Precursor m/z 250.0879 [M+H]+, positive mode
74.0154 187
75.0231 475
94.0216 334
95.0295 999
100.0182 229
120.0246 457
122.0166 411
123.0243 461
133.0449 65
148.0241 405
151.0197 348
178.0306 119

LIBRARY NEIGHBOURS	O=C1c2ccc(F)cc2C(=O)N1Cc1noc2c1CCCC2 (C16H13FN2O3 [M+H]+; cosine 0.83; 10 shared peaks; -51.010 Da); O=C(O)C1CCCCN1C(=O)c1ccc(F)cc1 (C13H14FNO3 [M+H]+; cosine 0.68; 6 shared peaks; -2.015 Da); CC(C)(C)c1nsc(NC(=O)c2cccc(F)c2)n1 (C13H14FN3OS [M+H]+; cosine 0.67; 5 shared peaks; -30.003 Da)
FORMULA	C13H12FNO3
RDBE	8
SMILES	O=C1c2ccc(F)cc2C(=O)N1CC1CCOC1
INSTRUMENT	Bruker timsTOF Pro 2
COLLISION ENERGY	60 eV
CCS	147.9
